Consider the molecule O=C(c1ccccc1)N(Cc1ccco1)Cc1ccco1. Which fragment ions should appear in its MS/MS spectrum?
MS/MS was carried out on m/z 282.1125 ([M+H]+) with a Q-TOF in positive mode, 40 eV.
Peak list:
77.039 13 C6H5+
81.034 100 C5H5O+
105.034 44 C7H5O+
